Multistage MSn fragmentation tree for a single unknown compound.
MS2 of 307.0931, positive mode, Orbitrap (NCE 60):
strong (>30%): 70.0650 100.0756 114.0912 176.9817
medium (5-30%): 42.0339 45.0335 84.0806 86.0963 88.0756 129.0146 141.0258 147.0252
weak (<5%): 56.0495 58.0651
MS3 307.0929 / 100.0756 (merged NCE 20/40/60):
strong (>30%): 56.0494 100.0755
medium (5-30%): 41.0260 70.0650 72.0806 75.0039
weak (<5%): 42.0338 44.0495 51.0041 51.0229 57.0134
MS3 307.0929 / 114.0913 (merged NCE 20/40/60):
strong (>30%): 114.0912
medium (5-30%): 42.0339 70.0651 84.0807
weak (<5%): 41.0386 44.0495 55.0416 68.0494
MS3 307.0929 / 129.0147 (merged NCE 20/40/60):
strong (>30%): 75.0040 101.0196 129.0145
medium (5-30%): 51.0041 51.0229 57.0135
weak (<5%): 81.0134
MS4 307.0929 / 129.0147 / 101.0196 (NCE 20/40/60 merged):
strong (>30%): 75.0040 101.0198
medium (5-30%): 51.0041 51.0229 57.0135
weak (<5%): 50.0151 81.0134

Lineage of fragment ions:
C12H17F2N2O3S+, minus C7H7F2NO2S gives C5H10NO+
C12H17F2N2O3S+, minus C6H5F2NO2S gives C6H12NO+
What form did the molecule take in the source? [M+H]+
Chemical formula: C12H16F2N2O3S
Structure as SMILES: O=S(=O)(NCCN1CCOCC1)c1c(F)cccc1F
